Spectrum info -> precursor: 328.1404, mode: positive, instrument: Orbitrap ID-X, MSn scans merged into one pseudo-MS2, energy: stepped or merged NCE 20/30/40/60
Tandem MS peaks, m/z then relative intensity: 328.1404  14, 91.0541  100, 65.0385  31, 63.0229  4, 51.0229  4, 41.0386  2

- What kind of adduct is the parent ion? [M+H]+
- Candidate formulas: C16H17N5O3 (0.0 ppm), C15H25Cl2F2N (-0.3 ppm), C14H19F2N5S (+0.6 ppm), C9H23ClN7O2P (-2.5 ppm); 21 CHNOPSFCl formulas within 5 ppm
- State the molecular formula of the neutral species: C16H17N5O3
- Any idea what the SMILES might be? CCOC(=O)C(C)n1cnc2c(nnn2Cc2ccccc2)c1=O
